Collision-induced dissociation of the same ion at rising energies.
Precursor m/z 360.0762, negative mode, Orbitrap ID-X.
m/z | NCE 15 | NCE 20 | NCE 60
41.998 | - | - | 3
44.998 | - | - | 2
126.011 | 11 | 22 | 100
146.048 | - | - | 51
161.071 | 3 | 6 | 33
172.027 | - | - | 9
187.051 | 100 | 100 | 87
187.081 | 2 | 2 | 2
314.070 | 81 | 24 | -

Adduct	[M+HCOO]-
Fragments	314.070 C16H13ClN3O2-; 187.051 C10H7N2O2-
Formula	C16H14ClN3O2
Smiles	CN1C(=O)Cc2cc(NC(=O)Nc3cccc(Cl)c3)ccc21
